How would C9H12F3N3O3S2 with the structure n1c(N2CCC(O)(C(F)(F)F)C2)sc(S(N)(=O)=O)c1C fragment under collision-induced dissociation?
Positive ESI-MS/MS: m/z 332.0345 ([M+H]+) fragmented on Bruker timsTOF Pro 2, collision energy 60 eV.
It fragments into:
#Product m/z | Relative | assignment
71.9912 | 520 | 
91.0358 | 183 | C4H5F2+
98.0063 | 279 | C4H4NS+
99.0144 | 436 | 
116.0313 | 201 | 
146.0218 | 227 | 
160.0030 | 187 | 
163.0485 | 233 | 
178.9950 | 297 | 
180.0087 | 257 | 
181.0592 | 405 | 
198.0204 | 1000 | 
206.0065 | 278 | 
210.0205 | 346 | 
229.0105 | 208 | C8H9N2O2S2+
244.0219 | 312 | 
